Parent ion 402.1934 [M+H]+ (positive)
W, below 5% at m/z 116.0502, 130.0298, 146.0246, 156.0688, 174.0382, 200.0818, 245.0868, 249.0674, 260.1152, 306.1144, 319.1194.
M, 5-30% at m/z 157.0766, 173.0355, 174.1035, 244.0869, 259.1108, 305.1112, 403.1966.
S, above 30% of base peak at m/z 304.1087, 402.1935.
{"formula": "C23H23N5O2", "fragments": "304.1087 C18H14N3O2+, 244.0869 C16H10N3+, 200.0818 C11H10N3O+, 174.1035 C10H12N3+, 173.0355 C9H5N2O2+, 157.0766 C10H9N2+, 156.0688 C10H8N2+, 130.0298 C8H4NO+", "groups": "amide, benzene ring, imidazole", "smiles": "Cn1ccnc1-c1cccc(NC(=O)c2ccccc2-c2nc(C(C)(C)C)no2)c1", "instrument": "Bruker timsTOF Pro 2", "collision_energy": "20/40/60 eV combined", "ccs": "197.6"}
